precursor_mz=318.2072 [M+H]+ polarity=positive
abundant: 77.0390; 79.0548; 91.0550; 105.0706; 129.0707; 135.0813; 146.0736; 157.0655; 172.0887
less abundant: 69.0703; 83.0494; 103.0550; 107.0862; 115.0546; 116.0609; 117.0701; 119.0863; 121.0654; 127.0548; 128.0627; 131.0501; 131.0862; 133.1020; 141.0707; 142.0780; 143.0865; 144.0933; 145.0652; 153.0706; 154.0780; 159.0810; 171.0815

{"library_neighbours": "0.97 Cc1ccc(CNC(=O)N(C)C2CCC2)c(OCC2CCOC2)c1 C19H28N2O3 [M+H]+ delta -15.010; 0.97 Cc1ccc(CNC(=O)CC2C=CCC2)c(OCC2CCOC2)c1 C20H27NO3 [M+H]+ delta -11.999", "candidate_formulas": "C19H27NO3 (+2.6 ppm), C9H25F2N7O3 (+3.9 ppm), C12H24FN7O2 (+7.5 ppm); 12 CHNOPSFCl formulas within 10 ppm", "formula": "C19H27NO3", "fragments": "157.0655 C11H9O+, 135.0813 C9H11O+, 129.0707 C10H9+, 105.0706 C8H9+, 91.0550 C7H7+", "rdbe": "7", "groups": "amide, benzene ring", "smiles": "Cc1ccc(CNC(=O)C2CCCC2)c(OCC2CCOC2)c1", "instrument": "Bruker timsTOF Pro 2", "collision_energy": "60 eV", "ccs": "177.9"}
